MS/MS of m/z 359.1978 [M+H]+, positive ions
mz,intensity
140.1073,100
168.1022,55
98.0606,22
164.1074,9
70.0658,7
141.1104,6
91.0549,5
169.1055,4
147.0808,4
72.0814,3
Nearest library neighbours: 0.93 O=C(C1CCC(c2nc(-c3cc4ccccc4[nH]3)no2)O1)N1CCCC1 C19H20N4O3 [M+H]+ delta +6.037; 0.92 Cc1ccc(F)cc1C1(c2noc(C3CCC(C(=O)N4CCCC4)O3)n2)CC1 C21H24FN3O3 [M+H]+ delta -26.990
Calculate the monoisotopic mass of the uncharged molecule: 358.1893
Formulas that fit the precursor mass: C20H32ClFS (+2.2 ppm), C20H26N2O4 (+3.5 ppm), C20H29ClF2O (+8.4 ppm), C19H29F2O2P (+8.9 ppm); 54 CHNOPSFCl formulas within 10 ppm
Which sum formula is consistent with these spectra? C20H26N2O4
Give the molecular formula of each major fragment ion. 168.1022 C9H14NO2+; 164.1074 C10H14NO+; 140.1073 C8H14NO+; 98.0606 C5H8NO+; 70.0658 C4H8N+
Interpret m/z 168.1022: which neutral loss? C11H13NO2
Any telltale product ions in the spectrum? 70.0658 = pyrrolinium (proline/pyrrolidine immonium)
Detected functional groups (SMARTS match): amide, methoxy, benzene ring, pyrrolidine
Deduced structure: COc1cccc(C2(NC(=O)C3CCC(C(=O)N4CCCC4)O3)CC2)c1
Which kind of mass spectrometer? Bruker timsTOF Pro 2
Which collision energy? 40 eV
CCS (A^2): 191.7
